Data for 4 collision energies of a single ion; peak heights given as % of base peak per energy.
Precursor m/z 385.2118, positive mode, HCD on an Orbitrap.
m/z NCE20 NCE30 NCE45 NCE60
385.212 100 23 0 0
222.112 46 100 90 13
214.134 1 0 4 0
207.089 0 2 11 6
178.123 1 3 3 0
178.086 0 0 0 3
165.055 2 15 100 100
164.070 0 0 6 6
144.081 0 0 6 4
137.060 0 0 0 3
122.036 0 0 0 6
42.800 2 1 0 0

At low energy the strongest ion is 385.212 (C22H29N2O4+), but at high energy 165.055 (C9H9O3+) outgrows it.
{"adduct": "[M+H]+", "fragments": "222.112 C12H16NO3+; 207.089 C11H13NO3+; 165.055 C9H9O3+", "formula": "C22H28N2O4", "smiles": "COc1cccc(C(=O)NCCCN2CCOC(c3ccccc3)C2)c1OC"}
